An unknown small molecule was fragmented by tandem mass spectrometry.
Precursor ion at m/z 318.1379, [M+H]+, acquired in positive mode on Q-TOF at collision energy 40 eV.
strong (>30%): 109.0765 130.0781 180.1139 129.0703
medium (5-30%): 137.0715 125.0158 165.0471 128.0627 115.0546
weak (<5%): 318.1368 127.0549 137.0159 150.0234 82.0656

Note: [M+H]+ assumed; M = 318.1379 - 1.0073 = 317.1306 Da.
Elemental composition C17H20ClN3O (+3.6 ppm, RDBE 9), picked from 40 formulas within 10 ppm.
Assign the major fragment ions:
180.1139 C9H14N3O+, loss of C8H7Cl
165.0471 C10H10Cl+, loss of C7H11N3O
137.0715 C7H9N2O+, loss of C10H12ClN
130.0781 C10H10+, loss of C7H11ClN3O
129.0703 C10H9+, loss of C7H12ClN3O
125.0158 C7H6Cl+, loss of C10H15N3O; chlorobenzyl
109.0765 C6H9N2+, loss of C11H12ClNO
Observed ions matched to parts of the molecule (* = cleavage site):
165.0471 *C1CC(c2ccc(Cl)cc2)C1
137.0715 *C(=O)Cc1cn(C)nc1C
130.0781 *c1ccc(C2CC(*)C2)cc1
129.0703 *c1ccc(C2CC(*)C2)cc1
Pretty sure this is c1cc(C2CC(NC(=O)Cc3cn(C)nc3C)C2)ccc1Cl - formula checks out as C17H20ClN3O.
